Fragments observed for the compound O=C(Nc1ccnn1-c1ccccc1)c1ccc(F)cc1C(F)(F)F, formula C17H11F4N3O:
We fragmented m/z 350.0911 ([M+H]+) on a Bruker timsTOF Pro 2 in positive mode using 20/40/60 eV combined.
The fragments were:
Product m/z: 116.050; 161.073; 163.017; 191.012; 263.063; 290.073; 330.085; 350.092
Int.: 3; 3; 61; 100; 3; 5; 7; 83
CCS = 171.0
